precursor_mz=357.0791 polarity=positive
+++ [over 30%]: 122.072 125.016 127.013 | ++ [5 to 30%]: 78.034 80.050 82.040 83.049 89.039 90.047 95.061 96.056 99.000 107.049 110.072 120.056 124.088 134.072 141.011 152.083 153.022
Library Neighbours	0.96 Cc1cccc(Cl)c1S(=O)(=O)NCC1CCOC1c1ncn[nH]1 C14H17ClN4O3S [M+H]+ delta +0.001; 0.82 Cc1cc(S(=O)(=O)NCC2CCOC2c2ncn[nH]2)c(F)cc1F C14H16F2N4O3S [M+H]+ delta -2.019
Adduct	[M+H]+
Formula	C14H17ClN4O3S
Precursor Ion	C14H18ClN4O3S+
Fragments	125.016 C7H6Cl+; 122.072 C6H8N3+; 120.056 C6H6N3+; 96.056 C4H6N3+; 89.039 C7H5+; 83.049 C5H7O+; 82.040 C3H4N3+; 78.034 C5H4N+
Diagnostic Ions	125.016 = chlorobenzyl
Groups	sulfonamide, benzene ring, aryl chloride
Smiles	Cc1ccc(S(=O)(=O)NCC2CCOC2c2ncn[nH]2)c(Cl)c1
Instrument	Bruker timsTOF Pro 2
Collision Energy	60 eV
Ccs	176.8
